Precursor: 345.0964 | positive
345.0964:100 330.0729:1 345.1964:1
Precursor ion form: [M+H]+. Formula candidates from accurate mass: C19H15ClF2N2 (-0.2 ppm), C18H16O7 (-1.4 ppm), C14H12F4N4O2 (-1.5 ppm), C10H19F2N4O3PS (+2.2 ppm), C13H13N8O2P (-2.3 ppm); 52 CHNOPSFCl formulas within 5 ppm. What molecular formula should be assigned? C18H16O7. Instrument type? Orbitrap ID-X. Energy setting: 20% (normalized).
